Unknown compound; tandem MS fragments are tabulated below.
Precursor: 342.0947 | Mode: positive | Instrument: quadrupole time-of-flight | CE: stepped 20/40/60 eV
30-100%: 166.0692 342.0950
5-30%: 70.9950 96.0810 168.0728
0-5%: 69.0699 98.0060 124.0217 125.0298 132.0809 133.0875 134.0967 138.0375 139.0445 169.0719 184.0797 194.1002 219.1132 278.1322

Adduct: [M+H]+
Neutral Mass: 341.0868
Precursor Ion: C14H20N3O3S2+
Fragments: 166.0692 C9H12NS+; 98.0060 C4H4NS+; 70.9950 C3H3S+
Formula: C14H19N3O3S2
Groups: thiazole
Name: 5-{1-[(2-cyclopentyl-1,3-thiazol-4-yl)methanesulfonyl]ethyl}-3-methyl-1,2,4-oxadiazole
Smiles: Cc1noc(C(C)S(=O)(=O)Cc2csc(C3CCCC3)n2)n1
